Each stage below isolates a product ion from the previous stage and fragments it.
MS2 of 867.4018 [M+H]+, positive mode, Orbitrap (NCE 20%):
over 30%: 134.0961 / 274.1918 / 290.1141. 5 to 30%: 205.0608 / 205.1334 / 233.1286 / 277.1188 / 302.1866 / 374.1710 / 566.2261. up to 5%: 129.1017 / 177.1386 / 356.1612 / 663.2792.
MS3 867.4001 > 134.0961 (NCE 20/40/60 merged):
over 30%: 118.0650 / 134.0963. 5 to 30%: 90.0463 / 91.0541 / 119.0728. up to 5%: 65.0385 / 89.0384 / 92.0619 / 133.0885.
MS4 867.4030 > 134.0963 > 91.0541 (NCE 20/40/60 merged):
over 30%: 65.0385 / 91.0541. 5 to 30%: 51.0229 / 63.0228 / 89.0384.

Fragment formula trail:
C45H55N8O10+ -(C36H43N7O10)-> C9H12N+ -(C2H5N)-> C7H7+
Empirical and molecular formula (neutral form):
C45H54N8O10
Inferred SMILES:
CCC1NC(=O)C(NC(=O)c2ncccc2O)C(C)OC(=O)C(c2ccccc2)NC(=O)C2CC(=O)CCN2C(=O)C(Cc2ccc(N(C)C)cc2)N(C)C(=O)C2CCCN2C1=O
Name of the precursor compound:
Pristinamycin IA
From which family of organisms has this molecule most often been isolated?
Streptomycetaceae
